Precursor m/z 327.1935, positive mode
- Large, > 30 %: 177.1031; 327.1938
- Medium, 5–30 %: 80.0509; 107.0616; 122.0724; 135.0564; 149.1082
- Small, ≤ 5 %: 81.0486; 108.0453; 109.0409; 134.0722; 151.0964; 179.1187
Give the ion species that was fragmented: [M+H]+. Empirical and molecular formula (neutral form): C17H22N6O. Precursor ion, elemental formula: C17H23N6O+. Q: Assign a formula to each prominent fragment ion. 177.1031 C10H13N2O+; 135.0564 C7H7N2O+; 107.0616 C6H7N2+. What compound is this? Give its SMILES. C(CC)n1ncc(C(=O)N2CCc3nc(N)ncc3C2)c1C1CC1. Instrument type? Bruker timsTOF Pro 2. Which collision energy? stepped 20/40/60 eV. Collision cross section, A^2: 182.1.
